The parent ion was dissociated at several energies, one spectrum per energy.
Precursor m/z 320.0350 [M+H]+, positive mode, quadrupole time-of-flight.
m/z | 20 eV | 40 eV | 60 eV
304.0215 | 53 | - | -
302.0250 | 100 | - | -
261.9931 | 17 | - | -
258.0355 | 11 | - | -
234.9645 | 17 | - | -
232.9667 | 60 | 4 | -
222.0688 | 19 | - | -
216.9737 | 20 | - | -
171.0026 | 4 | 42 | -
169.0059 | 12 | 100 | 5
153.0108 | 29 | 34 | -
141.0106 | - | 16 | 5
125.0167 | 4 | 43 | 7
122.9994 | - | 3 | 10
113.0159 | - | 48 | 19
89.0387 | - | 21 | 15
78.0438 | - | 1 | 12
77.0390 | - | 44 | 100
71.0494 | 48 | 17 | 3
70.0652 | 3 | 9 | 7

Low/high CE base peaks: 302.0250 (C12H13ClNO4S+) / 77.0390 (C6H5+).
Which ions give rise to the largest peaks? 302.0250 C12H13ClNO4S+, 261.9931 C9H9ClNO4S+, 258.0355 C11H13ClNO2S+, 232.9667 C8H6ClO4S+, 216.9737 C8H6ClO3S+, 169.0059 C8H6ClO2+, 153.0108 C8H6ClO+, 141.0106 C7H6ClO+
Formula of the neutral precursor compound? C12H14ClNO5S
Assigned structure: C1(CO)CCN1S(=O)(=O)c1cc(Cl)c(C)c(C(=O)O)c1
